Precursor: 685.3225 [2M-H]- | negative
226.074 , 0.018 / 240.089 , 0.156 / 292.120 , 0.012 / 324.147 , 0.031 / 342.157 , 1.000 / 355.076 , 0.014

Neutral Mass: 343.1644
Formula: C17H21N5O3
Groups: alcohol, methoxy, benzene ring, pyrazole, pyrimidine
Smiles: COCCC(C)(O)CNc1nc2c(cnn2-c2ccccc2)c(=O)[nH]1
Name: 6-[(2-hydroxy-4-methoxy-2-methylbutyl)amino]-1-phenyl-1H,4H,5H-pyrazolo[3,4-d]pyrimidin-4-one
Instrument: Bruker timsTOF Pro 2
Collision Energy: stepped 20/40/60 eV
Ccs: 270.2
